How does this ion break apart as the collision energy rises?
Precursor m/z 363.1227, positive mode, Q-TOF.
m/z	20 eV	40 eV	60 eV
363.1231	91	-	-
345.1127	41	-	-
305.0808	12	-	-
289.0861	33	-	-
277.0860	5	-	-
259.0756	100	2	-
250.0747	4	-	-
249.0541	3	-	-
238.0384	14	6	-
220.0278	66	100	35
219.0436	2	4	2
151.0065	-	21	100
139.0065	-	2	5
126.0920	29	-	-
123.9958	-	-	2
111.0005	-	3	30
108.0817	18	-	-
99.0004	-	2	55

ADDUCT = [M+H]+
FRAGMENTS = 345.1127 C17H18ClN4O2+; 305.0808 C14H14ClN4O2+; 289.0861 C14H14ClN4O+; 259.0756 C13H12ClN4+; 220.0278 C10H7ClN3O+; 126.0920 C7H12NO+; 111.0005 C6H4Cl+; 108.0817 C7H10N+
FORMULA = C17H19ClN4O3
SMILES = Cc1nc(C(=O)N(CC(C)C(=O)O)C2CC2)nn1-c1ccc(Cl)cc1
